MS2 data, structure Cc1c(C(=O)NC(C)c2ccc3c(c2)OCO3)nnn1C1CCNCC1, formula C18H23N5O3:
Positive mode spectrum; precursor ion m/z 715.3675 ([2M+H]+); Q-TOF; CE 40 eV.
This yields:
| m/z | rel. int. | ion |
|---|---|---|
| 358.188 | 100 | C18H24N5O3+ |
| 301.155 | 6 |  |
| 259.145 | 9 |  |
| 258.113 | 5 |  |
| 210.136 | 5 | C9H16N5O+ |
| 206.081 | 3 |  |
| 165.102 | 10 |  |
| 153.127 | 5 |  |
| 149.061 | 49 | C9H9O2+ |
| 84.081 | 18 | C5H10N+ |
| 82.065 | 7 | C5H8N+ |
